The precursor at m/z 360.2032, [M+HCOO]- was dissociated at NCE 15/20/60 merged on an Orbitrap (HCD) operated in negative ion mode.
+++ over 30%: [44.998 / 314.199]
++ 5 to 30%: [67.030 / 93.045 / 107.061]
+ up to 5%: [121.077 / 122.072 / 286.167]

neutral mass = 315.2059
formula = C17H25N5O
fragments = 314.199 C17H24N5O-; 93.045 C5H5N2-; 67.030 C3H3N2-
neutral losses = CH2O2 (formic acid from the adduct) to 314.199
smiles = OC1CC(Cn2cccn2)CC1NCc1cc(C2CCC2)[nH]n1
